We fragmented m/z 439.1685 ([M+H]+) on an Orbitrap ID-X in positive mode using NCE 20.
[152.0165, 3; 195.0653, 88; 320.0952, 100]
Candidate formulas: C24H26N2O4S (-0.2 ppm), C19H24ClF5N4 (+0.6 ppm), C16H28ClFN6O3S (-0.9 ppm); 116 CHNOPSFCl formulas within 5 ppm. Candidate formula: C24H26N2O4S. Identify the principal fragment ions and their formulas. 320.0952 C16H18NO4S+, 195.0653 C10H11O4+, 152.0165 C7H6NOS+. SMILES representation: COc1cc(C(=O)NCC(c2cccs2)N2CCc3ccccc32)cc(OC)c1OC.
